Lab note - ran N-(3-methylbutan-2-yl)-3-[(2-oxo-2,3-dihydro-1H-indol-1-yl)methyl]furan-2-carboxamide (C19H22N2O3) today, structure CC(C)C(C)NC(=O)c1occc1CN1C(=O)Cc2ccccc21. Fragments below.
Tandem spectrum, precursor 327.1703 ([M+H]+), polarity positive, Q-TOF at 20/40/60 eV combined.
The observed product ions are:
327.171|75 C19H23N2O3+
257.092|13 C14H13N2O3+
240.067|26 C14H10NO3+
239.082|8 C14H11N2O2+
214.087|33 C13H12NO2+
212.071|40 C13H10NO2+
194.118|35 C11H16NO2+
194.061|6 C13H8NO+
186.092|7 C12H12NO+
184.076|7 C12H10NO+
146.061|22 C9H8NO+
124.040|100 C6H6NO2+
118.066|25 C8H8N+
96.045|13 C5H6NO+
91.055|10 C7H7+
81.034|9 C5H5O+
